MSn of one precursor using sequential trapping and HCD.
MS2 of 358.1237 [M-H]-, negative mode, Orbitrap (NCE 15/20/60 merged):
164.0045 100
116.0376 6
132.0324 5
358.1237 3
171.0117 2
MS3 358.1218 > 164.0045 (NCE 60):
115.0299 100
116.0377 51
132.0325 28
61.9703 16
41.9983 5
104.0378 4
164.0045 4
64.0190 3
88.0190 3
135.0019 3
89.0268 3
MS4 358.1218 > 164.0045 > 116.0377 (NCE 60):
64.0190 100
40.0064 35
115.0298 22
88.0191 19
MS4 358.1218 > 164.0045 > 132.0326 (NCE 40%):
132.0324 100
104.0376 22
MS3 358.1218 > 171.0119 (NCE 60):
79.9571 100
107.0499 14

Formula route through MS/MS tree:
C18H20N3O3S- -(C11H16NO2)-> C7H4N2OS- -(OS)-> C7H4N2-
C18H20N3O3S- -(C11H16NO2)-> C7H4N2OS- -(S)-> C7H4N2O-
Q: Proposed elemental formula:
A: C18H21N3O3S
Q: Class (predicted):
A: Organoheterocyclic compounds > Benzimidazoles > Sulfinylbenzimidazoles
Q: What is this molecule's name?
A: Rabeprazole
Q: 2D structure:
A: COCCCOc1ccnc(C[S+]([O-])c2nc3ccccc3[nH]2)c1C
